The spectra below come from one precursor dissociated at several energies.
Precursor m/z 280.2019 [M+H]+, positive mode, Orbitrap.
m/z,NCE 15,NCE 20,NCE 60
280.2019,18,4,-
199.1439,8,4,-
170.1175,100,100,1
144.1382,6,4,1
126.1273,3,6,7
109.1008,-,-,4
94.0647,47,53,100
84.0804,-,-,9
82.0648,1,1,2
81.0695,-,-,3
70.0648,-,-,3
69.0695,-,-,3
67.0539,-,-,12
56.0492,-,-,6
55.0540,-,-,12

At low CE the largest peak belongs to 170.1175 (C9H16NO2+); by high CE, 94.0647 (C6H8N+) is largest.
Q: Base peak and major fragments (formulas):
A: 170.1175 C9H16NO2+, 94.0647 C6H8N+, 67.0539 C5H7+, 55.0540 C4H7+
Q: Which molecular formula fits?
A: C15H25N3O2
Q: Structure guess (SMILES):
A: OCC1(CC)CCN(C(=O)NCc2cccn2C)CC1
